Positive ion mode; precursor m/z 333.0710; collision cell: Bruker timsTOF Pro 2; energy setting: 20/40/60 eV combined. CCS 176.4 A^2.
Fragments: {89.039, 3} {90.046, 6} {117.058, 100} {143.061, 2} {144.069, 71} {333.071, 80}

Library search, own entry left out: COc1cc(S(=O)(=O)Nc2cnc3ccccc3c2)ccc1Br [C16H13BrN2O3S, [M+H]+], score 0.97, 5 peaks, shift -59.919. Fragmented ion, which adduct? [M+H]+. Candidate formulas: C10H19Cl2FN4OS (-1.0 ppm), C16H13FN2O3S (+1.9 ppm), C16H8N6O3 (-6.2 ppm); 101 CHNOPSFCl formulas within 10 ppm. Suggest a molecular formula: C16H13FN2O3S. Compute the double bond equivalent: 11. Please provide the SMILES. c1ccc2cc(NS(=O)(=O)c3ccc(F)c(OC)c3)cnc2c1.
